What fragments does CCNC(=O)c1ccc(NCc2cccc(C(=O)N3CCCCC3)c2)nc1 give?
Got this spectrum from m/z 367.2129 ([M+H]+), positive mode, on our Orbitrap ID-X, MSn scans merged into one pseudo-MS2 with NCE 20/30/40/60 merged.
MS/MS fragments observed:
> 65.0385/16
> 77.0385/21
> 79.0542/17
> 91.0541/23
> 95.0491/23
> 119.0489/35
> 124.0392/16
> 128.0619/16
> 135.0440/100
> 239.0814/23
